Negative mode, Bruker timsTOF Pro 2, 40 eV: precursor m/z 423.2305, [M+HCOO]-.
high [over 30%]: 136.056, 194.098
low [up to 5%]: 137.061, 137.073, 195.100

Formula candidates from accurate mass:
C21H31FN2O3 (+1.1 ppm), C16H31F5N2O2 (+4.6 ppm), C19H28F2N6 (-5.4 ppm); 36 CHNOPSFCl formulas within 10 ppm
Top-ranked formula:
C21H31FN2O3
What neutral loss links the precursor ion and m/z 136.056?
C14H25NO5
Putative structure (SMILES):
C1COCCN1C(C(=O)NC1CCOC(CC(C)C)C1)c1cccc(F)c1
